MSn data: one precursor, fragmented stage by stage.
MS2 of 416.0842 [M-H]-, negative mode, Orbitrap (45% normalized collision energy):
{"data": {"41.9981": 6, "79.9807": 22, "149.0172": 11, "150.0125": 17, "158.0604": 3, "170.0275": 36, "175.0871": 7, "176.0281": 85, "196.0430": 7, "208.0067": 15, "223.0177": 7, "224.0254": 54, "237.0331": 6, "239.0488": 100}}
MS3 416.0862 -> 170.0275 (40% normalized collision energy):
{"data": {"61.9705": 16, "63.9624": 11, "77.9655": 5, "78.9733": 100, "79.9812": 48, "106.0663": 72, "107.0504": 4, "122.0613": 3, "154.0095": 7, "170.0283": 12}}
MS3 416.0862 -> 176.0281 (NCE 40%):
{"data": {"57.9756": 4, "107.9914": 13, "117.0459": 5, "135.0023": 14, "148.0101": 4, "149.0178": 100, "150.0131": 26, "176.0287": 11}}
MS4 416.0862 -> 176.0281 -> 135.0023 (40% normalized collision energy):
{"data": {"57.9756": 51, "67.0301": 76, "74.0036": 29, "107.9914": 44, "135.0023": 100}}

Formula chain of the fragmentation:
C18H18N5O3S2- -(C11H10N4OS)-> C7H8NO2S-
- Which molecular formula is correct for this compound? C18H19N5O3S2
- Best-matching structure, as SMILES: Cc1ccc(S(N)(=O)=O)cc1C(=O)N1CCN(c2ncnc3sccc23)CC1
